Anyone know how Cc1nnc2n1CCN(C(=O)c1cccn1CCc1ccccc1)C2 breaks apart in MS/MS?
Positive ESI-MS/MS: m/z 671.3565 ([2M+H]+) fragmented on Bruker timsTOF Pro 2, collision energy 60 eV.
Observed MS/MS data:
- big peaks (>30%): 198.0921,336.1824
- mid-size peaks (5-30%): 165.0774
- small peaks (<5%): 131.0499,170.0972
Ion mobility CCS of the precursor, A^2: 248.9
